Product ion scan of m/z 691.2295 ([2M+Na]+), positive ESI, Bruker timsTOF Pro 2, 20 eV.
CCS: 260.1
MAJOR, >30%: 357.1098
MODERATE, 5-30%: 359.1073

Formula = C16H19ClN4O2
